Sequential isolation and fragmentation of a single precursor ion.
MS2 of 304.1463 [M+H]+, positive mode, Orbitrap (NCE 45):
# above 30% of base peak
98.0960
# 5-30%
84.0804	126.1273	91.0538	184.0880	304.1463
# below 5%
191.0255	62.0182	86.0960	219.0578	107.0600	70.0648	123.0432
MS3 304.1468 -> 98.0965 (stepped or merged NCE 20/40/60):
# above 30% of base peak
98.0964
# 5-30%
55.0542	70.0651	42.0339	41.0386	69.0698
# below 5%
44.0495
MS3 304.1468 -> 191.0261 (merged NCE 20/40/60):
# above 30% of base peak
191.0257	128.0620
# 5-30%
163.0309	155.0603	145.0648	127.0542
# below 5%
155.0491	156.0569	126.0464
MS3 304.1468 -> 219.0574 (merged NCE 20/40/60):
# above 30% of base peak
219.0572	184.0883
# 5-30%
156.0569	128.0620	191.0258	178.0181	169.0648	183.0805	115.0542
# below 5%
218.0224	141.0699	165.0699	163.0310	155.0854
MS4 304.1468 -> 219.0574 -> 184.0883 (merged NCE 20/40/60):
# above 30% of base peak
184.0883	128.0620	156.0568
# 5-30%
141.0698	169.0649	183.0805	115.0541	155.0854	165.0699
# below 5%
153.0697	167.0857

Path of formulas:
C18H23ClNO+ -(C12H11ClO)-> C6H12N+
C18H23ClNO+ -(C7H15N)-> C11H8ClO+
C18H23ClNO+ -(C5H11N)-> C13H12ClO+ -(Cl)-> C13H12O+
Molecular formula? C18H22ClNO. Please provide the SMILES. Clc1ccc(OCCCN2CCCCC2)c2ccccc12.
